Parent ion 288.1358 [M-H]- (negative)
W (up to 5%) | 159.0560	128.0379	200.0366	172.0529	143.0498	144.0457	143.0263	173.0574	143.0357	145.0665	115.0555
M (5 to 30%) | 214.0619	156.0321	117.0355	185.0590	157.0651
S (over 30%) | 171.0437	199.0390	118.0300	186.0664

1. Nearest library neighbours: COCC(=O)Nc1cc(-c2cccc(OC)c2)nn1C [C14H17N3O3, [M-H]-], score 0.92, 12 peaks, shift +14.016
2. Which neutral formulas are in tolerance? C15H19N3O3 (+1.5 ppm), C12H20FN3O4 (-2.4 ppm), C12H23ClF3NO (+3.6 ppm), C14H24ClNO3 (-4.8 ppm), C13H18F3N3O (+10.0 ppm); 19 CHNOPSFCl formulas within 10 ppm
3. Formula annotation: C15H19N3O3
4. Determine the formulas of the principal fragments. 214.0619 C11H8N3O2-; 186.0664 C10H8N3O-
5. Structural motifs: amide, methoxy, benzene ring, pyrazole
6. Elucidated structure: CCOCC(=O)Nc1cc(-c2cccc(OC)c2)nn1C
7. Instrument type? Bruker timsTOF Pro 2
8. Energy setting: 60 eV
9. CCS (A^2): 177.6
